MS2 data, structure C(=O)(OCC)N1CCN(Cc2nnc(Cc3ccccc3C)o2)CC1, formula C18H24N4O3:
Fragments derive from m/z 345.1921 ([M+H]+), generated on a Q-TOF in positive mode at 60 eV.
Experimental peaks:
(143.0823) 999; (97.0771) 795; (99.0927) 701; (171.1137) 419; (142.0744) 329; (70.0668) 125; (84.0691) 106; (88.0399) 77; (114.0555) 63; (125.0718) 58; (83.0611) 50; (82.0661) 35; (84.0820) 32; (128.0588) 29; (82.0536) 26
CCS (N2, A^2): 194.9
